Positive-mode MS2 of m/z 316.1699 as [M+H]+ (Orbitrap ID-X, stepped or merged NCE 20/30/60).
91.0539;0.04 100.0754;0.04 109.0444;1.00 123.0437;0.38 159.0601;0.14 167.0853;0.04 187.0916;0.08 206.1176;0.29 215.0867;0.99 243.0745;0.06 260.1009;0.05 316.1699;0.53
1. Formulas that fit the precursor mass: C14H23ClFN5 (+0.1 ppm), C19H22FNO2 (-2.6 ppm), C13H27ClFNO4 (+4.3 ppm), C10H25N3O8 (-4.9 ppm); 15 CHNOPSFCl formulas within 5 ppm
2. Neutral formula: C19H22FNO2
3. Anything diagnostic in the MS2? 109.0444 = fluorobenzyl, 91.0539 = benzyl/tropylium
4. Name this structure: N-{3-[(2-fluorobenzyl)oxy]benzyl}-N-(tetrahydro-2-furanylmethyl)amine
5. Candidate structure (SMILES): Fc1ccccc1COc1cccc(CNCC2CCCO2)c1
